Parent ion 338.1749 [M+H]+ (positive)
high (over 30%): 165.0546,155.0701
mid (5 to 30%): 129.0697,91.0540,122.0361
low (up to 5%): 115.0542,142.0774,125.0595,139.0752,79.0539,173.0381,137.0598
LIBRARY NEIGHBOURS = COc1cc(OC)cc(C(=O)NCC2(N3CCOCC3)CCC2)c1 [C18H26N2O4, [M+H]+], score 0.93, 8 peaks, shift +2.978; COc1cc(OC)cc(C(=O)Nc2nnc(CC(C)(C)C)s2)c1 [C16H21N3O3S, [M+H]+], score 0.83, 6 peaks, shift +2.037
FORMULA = C21H23NO3
DIAGNOSTIC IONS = 91.0540 = benzyl/tropylium
SMILES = COc1cc(OC)cc(C(=O)N2CC3(CC(c4ccccc4)C3)C2)c1
INSTRUMENT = Orbitrap ID-X
COLLISION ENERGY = NCE 45
